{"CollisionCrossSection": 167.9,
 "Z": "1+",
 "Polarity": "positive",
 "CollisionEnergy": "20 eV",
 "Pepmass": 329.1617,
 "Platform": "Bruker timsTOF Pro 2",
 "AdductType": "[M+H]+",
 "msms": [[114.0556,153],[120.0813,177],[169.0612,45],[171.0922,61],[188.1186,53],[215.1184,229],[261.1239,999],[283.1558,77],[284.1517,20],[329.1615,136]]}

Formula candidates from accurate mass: C10H26ClN6O2P (+0.3 ppm), C10H20N10OS (+0.6 ppm), C17H20N4O3 (+2.7 ppm), C9H24N6O5S (+4.7 ppm), C17H23ClF2N2 (+8.0 ppm); 43 CHNOPSFCl formulas within 10 ppm
So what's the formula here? C17H20N4O3
Can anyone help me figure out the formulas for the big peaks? 283.1558 C16H19N4O+; 261.1239 C14H17N2O3+; 215.1184 C13H15N2O+; 188.1186 C11H14N3+; 171.0922 C11H11N2+; 169.0612 C7H9N2O3+; 120.0813 C8H10N+; 114.0556 C5H8NO2+
Top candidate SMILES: O=C(O)C1CCC(C(=O)NCc2ccc(Cn3cccn3)cc2)N1
